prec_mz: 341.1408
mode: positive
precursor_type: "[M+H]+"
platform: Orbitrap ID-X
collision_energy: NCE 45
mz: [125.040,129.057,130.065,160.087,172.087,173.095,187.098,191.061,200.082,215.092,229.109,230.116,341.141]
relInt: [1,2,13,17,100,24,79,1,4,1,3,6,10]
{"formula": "C18H17FN4O2", "smiles": "Cn1nc(-c2ccccn2)cc1CNC(=O)COc1ccccc1F"}
